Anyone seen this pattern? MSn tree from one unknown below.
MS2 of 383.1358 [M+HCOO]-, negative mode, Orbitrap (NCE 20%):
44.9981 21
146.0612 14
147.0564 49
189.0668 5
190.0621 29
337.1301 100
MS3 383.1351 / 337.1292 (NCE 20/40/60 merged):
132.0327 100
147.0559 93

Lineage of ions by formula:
C19H19N4O5-, minus CH2O2 gives C18H17N4O3-
Question: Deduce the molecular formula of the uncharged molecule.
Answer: C18H18N4O3
Question: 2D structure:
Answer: COc1ccn2ncc(C(=O)NC(Cc3ccccc3)C(N)=O)c2c1
